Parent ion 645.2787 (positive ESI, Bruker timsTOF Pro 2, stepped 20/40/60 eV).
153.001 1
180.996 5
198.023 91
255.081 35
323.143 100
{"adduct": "[2M+H]+", "formula": "C16H22N2O3S", "fragments": "198.023 C8H8NO3S+, 180.996 C8H5O3S+", "smiles": "Cc1ccc(S(N)(=O)=O)c(C(=O)N(C2CC2)C(C)C2CC2)c1"}
